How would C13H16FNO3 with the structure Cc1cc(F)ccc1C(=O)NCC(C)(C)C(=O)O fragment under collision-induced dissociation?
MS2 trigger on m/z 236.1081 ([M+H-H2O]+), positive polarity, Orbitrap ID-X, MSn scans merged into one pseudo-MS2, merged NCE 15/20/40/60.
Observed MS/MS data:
    57.013/6
    59.029/7
    63.023/5
    78.997/7
    83.029/63
    89.038/5
    97.007/5
    109.045/90
    125.040/4
    137.040/100
    208.113/17
    236.108/21
